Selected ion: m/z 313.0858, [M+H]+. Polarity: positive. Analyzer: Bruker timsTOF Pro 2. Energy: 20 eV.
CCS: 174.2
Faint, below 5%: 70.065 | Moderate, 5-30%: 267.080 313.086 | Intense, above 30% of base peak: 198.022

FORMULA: C13H16N2O5S
NEUTRAL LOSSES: CH2O2 (formic acid (or H2O + CO)) to 267.080
SMILES: Cc1cc(C(=O)N2CCCC2C(=O)O)ccc1S(N)(=O)=O
